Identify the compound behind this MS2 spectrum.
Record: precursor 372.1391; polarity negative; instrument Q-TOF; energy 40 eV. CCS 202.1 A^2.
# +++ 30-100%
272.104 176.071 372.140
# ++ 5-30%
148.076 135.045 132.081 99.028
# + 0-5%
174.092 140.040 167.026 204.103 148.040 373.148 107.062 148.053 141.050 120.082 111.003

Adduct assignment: [M-H]-
Based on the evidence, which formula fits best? C19H23N3O3S
Connectivity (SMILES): c1(CCC)csc(NC(=O)N2CCCC2c2ccc3c(c2)OCCO3)n1
Substance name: 2-(2,3-dihydro-1,4-benzodioxin-6-yl)-N-(4-propyl-1,3-thiazol-2-yl)pyrrolidine-1-carboxamide
